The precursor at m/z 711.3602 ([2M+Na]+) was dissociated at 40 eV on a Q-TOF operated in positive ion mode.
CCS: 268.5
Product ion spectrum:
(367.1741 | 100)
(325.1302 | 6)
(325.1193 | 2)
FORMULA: C18H24N4O3
FRAGMENTS: 367.1741 C18H24N4NaO3+
SMILES: c1(CNC(=O)c2n[nH]c3c2CC(C)OC3C)cccnc1OC(C)C
